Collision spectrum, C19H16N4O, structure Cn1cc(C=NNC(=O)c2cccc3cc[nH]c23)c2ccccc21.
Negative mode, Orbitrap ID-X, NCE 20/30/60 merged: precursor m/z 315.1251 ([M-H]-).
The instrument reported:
mz[41.9981]=19
mz[114.0343]=10
mz[115.0424]=25
mz[141.0454]=40
mz[145.0770]=21
mz[159.0563]=99
mz[172.0879]=14
mz[315.1248]=100
